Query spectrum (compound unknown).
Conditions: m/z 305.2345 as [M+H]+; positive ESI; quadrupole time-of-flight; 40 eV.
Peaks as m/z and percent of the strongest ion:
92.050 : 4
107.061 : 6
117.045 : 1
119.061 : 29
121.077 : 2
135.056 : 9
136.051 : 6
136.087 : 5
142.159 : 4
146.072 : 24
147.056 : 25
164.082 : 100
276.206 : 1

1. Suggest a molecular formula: C17H28N4O
2. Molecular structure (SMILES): CN(C(=O)c1cn[nH]c1C1CCNC1)C1CC(C(C)(C)C)C1
